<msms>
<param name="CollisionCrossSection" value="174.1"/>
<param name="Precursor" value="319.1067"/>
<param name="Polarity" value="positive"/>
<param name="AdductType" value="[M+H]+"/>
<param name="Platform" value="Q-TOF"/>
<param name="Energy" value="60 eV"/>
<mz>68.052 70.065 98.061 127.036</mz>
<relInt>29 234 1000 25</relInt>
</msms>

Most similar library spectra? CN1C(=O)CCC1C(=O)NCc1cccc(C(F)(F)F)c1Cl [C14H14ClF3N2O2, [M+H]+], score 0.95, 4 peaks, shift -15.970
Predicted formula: C14H14F4N2O2
For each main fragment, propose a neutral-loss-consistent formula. 98.061 C5H8NO+; 70.065 C4H8N+
What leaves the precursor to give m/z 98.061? C9H7F4NO
Which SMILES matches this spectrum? CN1C(=O)CCC1C(=O)Nc1cccc(C(F)C(F)(F)F)c1
